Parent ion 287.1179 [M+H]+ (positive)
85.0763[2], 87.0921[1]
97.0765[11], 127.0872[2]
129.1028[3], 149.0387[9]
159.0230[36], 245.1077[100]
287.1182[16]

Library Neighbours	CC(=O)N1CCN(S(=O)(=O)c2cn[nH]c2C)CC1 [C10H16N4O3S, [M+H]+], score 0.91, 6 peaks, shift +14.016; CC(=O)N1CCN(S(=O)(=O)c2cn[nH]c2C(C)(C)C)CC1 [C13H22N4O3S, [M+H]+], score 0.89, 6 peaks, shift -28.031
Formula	C11H18N4O3S
Fragments	245.1077 C9H17N4O2S+; 159.0230 C5H7N2O2S+; 97.0765 C5H9N2+
Smiles	CC(=O)N1CCN(S(=O)(=O)c2c(C)n[nH]c2C)CC1
Instrument	Bruker timsTOF Pro 2
Collision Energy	20 eV
Ccs	162.3
